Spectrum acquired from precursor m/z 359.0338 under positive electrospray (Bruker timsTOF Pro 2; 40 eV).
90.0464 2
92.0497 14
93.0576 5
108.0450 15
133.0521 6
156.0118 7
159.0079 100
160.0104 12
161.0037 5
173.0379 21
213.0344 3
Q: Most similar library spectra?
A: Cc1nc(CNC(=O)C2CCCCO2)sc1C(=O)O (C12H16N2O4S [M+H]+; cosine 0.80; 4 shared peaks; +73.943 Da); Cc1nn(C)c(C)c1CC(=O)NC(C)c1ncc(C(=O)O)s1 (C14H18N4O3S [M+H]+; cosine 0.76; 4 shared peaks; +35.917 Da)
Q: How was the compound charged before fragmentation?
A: [M+H]+
Q: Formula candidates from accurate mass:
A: C17H6N6O2S (-2.2 ppm), C14H12F2N2O3S2 (+2.2 ppm), C9H8ClFN10OS (-3.0 ppm); 170 CHNOPSFCl formulas within 10 ppm
Q: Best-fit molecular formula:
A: C14H12F2N2O3S2
Q: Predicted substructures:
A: amide, sulfonamide, thioether, benzene ring, aryl fluoride
Q: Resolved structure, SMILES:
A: NS(=O)(=O)c1ccc(NC(=O)CSc2ccc(F)cc2F)cc1
